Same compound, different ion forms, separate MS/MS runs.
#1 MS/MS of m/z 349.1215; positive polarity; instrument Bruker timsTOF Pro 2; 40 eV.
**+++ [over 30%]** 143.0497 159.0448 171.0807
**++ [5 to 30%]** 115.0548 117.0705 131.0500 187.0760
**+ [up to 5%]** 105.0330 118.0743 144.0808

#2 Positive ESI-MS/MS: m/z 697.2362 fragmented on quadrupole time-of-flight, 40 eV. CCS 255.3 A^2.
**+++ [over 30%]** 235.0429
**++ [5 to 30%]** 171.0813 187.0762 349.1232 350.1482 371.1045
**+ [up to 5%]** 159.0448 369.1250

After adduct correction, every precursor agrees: 348.1142 from 349.1215 as [M+H]+, 348.1145 from 697.2362 as [2M+H]+.
{"formula": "C17H20N2O4S", "fragments": "from the [M+H]+ precursor, 171.0807 C12H11O+, 143.0497 C10H7O+, 117.0705 C9H9+, 115.0548 C9H7+", "smiles": "CCOc1ccc(S(=O)(=O)NC2CC(=O)N(C)C2)c2ccccc12"}
